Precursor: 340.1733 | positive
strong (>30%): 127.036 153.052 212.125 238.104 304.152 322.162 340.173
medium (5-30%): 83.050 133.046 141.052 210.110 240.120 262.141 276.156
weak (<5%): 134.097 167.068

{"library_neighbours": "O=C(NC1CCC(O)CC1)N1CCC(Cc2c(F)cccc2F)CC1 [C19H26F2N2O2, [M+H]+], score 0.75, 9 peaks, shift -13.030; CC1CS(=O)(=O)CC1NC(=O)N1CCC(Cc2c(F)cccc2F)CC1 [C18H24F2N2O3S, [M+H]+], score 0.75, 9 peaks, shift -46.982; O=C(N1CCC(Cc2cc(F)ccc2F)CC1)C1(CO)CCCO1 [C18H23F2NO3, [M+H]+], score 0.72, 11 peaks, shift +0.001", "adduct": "[M+H]+", "candidate_formulas": "C18H23F2NO3 (+4.2 ppm), C15H28Cl2FN3 (+4.7 ppm), C8H21F4N7O3 (+5.4 ppm), C14H22FN7S (+5.5 ppm); 35 CHNOPSFCl formulas within 10 ppm", "formula": "C18H23F2NO3", "fragments": "322.162 C18H22F2NO2+, 238.104 C13H14F2NO+, 212.125 C12H16F2N+, 153.052 C9H7F2+, 127.036 C7H5F2+", "smiles": "O=C(C(O)C1(O)CCC1)N1CCC(Cc2cc(F)ccc2F)CC1", "name": "1-{4-[(2,5-difluorophenyl)methyl]piperidin-1-yl}-2-hydroxy-2-(1-hydroxycyclobutyl)ethan-1-one", "instrument": "Bruker timsTOF Pro 2", "collision_energy": "stepped 20/40/60 eV", "ccs": "182.9"}
